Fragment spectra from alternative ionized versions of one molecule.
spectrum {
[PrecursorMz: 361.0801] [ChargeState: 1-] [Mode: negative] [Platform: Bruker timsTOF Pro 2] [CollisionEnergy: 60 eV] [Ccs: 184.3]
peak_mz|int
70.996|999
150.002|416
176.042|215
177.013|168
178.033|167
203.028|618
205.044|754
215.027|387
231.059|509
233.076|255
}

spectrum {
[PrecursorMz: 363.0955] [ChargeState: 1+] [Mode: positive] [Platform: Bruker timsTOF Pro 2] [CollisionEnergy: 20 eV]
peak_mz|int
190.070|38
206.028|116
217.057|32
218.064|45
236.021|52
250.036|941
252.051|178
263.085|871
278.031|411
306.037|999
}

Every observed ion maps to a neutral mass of 362.0874 from 361.0801 as [M-H]-; 362.0882 from 363.0955 as [M+H]+.
Best-fit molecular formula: C16H18N4O2S2. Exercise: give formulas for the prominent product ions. from the [M+H]+ precursor, 306.037 C13H12N3O2S2+; 263.085 C13H15N2O2S+; 218.064 C12H12NOS+; 206.028 C10H8NO2S+; 190.070 C11H12NS+. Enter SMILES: C=CCNC(=O)c1c(NC(=O)c2snnc2C)sc2c1CCCC2.
